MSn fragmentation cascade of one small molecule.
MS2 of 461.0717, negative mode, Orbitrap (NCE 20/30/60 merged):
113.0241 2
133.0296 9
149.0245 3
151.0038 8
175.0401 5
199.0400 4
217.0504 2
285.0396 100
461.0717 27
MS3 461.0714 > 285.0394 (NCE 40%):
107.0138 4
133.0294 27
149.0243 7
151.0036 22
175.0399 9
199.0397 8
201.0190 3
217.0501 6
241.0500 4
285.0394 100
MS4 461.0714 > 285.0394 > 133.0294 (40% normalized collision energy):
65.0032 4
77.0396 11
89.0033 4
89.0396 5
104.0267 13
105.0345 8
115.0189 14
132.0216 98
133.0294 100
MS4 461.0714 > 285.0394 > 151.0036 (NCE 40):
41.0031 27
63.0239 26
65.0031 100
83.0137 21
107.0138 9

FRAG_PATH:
C21H17O12- -(C6H8O6)-> C15H9O6- -(C7H4O4)-> C8H5O2-
Q: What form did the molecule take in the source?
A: [M-H]-
Q: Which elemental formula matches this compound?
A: C21H18O12
Q: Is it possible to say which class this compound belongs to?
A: Flavonoids / Flavonoid glycosides
Q: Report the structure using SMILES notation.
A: O=C(O)C1OC(Oc2cc(-c3cc(=O)c4c(O)cc(O)cc4o3)ccc2O)C(O)C(O)C1O
Q: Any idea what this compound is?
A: Luteolin 3'-o-glucuronide
